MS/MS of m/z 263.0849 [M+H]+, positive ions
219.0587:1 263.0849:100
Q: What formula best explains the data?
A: C13H14N2O2S
Q: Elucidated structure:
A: Oc1ccc(-c2csc(N3CCOCC3)n2)cc1
Q: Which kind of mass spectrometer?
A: Orbitrap ID-X
Q: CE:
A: 20% (normalized)
